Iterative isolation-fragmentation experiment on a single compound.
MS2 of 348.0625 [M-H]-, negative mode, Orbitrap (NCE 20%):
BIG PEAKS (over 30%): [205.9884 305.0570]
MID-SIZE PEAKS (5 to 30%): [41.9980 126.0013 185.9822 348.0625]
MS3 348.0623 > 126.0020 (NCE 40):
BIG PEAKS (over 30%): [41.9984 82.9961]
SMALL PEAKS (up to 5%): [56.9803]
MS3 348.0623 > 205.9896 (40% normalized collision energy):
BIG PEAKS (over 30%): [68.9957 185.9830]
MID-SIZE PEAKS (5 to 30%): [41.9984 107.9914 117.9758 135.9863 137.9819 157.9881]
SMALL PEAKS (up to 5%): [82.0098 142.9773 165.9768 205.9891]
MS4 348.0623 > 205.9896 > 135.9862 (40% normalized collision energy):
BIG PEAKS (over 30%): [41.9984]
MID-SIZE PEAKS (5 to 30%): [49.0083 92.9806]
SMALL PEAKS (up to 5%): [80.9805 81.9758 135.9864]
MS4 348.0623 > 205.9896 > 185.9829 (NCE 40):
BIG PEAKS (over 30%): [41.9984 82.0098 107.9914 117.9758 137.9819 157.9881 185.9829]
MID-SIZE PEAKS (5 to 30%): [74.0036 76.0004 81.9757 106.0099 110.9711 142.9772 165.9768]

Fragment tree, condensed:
C13H13F3N3O3S- -(C8H9F3N2O2)-> C5H4NOS-
C13H13F3N3O3S- -(C6H10N2O2)-> C7H3F3NOS- -(CHF3)-> C6H2NOS-
C13H13F3N3O3S- -(C6H10N2O2)-> C7H3F3NOS- -(FH)-> C7H2F2NOS-
Question: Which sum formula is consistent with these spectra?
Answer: C13H14F3N3O3S
Question: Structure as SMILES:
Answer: CC(C)CN1C(=O)NC(NC(=O)c2cccs2)(C(F)(F)F)C1=O
